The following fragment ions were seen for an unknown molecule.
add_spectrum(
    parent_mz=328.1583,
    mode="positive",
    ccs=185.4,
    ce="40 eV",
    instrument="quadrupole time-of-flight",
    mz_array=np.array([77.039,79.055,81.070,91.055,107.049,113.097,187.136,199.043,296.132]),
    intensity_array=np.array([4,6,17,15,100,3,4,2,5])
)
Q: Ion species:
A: [M+H]+
Q: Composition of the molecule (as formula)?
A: C16H25NO4S
Q: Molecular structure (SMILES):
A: COC1CCCCC1NCc1ccc(S(=O)(=O)CCO)cc1
